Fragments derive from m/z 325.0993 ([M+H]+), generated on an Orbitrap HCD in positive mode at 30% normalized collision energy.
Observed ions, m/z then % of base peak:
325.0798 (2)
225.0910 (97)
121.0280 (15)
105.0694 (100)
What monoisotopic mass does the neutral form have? 324.0932. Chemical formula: C18H16N2O2S. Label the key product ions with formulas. 225.0910 C15H13O2+; 121.0280 C7H5O2+; 105.0694 C8H9+. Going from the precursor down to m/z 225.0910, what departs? C3H4N2S. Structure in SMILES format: c1(C(=O)Nc2nccs2)ccc(OCCc2ccccc2)cc1.
